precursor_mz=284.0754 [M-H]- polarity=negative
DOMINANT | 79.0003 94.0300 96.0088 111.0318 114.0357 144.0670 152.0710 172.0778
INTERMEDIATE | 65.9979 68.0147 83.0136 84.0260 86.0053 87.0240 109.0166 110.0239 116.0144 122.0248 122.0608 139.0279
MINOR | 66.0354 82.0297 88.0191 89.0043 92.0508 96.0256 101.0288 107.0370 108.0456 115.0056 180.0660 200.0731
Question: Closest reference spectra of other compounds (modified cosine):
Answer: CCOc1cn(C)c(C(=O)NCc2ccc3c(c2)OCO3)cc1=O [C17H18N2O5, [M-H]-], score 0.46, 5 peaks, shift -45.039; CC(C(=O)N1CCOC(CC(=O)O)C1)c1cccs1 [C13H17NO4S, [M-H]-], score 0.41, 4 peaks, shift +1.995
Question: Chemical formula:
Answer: C10H14F3NO5
Question: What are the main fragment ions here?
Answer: 144.0670 C6H10NO3-; 94.0300 C5H4NO-; 79.0003 C2HF2O-
Question: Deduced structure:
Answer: C1OCCN(C(=O)COCC(F)(F)F)C1CC(=O)O
Question: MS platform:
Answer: Bruker timsTOF Pro 2
Question: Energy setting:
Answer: 40 eV
Question: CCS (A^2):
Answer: 158.6
